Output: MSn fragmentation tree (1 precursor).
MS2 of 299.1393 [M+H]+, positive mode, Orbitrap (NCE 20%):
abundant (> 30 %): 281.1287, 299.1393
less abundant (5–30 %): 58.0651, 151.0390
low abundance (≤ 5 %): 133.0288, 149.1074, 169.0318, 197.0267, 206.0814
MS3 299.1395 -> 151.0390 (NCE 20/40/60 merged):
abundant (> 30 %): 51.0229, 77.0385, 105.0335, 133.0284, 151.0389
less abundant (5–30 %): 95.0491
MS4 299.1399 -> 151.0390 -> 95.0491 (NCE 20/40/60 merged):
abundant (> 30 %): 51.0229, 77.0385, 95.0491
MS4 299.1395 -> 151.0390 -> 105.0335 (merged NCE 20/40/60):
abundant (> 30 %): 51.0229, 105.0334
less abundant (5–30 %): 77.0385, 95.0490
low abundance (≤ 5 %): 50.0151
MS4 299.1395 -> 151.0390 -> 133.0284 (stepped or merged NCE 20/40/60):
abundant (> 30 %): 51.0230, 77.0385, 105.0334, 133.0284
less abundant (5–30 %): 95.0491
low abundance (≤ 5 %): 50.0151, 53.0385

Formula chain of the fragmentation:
C17H19N2O3+ -(C9H12N2)-> C8H7O3+ -(C2O2)-> C6H7O+
C17H19N2O3+ -(C9H12N2)-> C8H7O3+ -(CH2O2)-> C7H5O+
C17H19N2O3+ -(C9H12N2)-> C8H7O3+ -(H2O)-> C8H5O2+
- Molecular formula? C17H18N2O3
- Please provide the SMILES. O=C(O)c1cccc2c1OCCN(CCc1cccnc1)C2
